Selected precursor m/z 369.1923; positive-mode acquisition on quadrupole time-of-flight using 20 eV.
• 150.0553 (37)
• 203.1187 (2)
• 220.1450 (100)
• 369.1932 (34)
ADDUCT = [M+H]+
FORMULA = C20H24N4O3
PRECURSOR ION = C20H25N4O3+
SMILES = c1cc(CC(NC(=O)c2ccc(N3CCCCCC3)nc2)C(=O)O)ccn1
NAME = 2-{[6-(azepan-1-yl)pyridin-3-yl]formamido}-3-(pyridin-4-yl)propanoic acid
